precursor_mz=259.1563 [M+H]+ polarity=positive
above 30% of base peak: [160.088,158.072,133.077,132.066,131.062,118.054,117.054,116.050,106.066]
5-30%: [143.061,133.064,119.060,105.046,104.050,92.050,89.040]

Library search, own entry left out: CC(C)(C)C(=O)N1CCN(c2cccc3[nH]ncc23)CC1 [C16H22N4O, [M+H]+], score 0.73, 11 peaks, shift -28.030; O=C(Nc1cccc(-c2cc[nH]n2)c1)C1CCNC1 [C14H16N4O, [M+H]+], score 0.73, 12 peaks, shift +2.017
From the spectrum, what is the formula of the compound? C14H18N4O
MS2 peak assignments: 160.088 C9H10N3+, 131.062 C8H7N2+, 118.054 C7H6N2+
Translate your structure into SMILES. CCC(=O)N1CCN(c2cccc3[nH]ncc23)CC1
Instrument: Bruker timsTOF Pro 2
Collision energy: 60 eV
